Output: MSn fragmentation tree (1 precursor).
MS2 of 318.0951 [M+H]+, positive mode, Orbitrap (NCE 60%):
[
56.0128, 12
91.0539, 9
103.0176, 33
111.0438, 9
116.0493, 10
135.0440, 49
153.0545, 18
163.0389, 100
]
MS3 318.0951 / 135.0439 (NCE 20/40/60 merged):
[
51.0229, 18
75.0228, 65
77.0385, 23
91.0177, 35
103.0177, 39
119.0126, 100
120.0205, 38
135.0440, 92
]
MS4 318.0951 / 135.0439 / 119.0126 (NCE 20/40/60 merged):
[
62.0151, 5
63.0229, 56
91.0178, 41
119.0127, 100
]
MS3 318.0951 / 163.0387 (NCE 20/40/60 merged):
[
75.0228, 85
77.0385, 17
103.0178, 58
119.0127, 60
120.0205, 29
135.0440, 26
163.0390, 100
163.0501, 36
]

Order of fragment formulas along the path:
C14H15F3NO4+, minus C6H8F3NO2 gives C8H7O2+, minus CH4 gives C7H3O2+
C14H15F3NO4+, minus C5H8F3NO gives C9H7O3+
Which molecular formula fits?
C14H14F3NO4
Connectivity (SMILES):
COC(=O)c1ccc(C(=O)N2CC(OCC(F)(F)F)C2)cc1
